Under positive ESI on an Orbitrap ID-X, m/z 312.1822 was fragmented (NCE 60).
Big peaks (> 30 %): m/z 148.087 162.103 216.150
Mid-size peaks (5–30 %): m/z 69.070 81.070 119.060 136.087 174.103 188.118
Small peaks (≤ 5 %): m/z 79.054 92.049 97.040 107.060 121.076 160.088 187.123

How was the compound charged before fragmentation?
[M+H]+
Precursor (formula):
C17H22N5O+
Can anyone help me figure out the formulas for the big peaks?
216.150 C13H18N3+, 188.118 C11H14N3+, 162.103 C9H12N3+, 148.087 C8H10N3+, 136.087 C7H10N3+, 119.060 C7H7N2+, 81.070 C6H9+, 69.070 C5H9+
What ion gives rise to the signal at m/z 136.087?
C7H10N3+
What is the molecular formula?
C17H21N5O
Resolved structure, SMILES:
c1(=O)ccncn1CC1CCN(c2ncnc3c2CCC3)CC1
